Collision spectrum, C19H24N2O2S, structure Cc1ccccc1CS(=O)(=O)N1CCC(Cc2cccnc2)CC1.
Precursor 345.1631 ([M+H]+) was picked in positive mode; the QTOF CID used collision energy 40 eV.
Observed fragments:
223.091 6
175.124 4
132.081 2
118.066 3
105.071 100
103.055 4
94.066 2
82.066 5
79.055 4
77.040 4
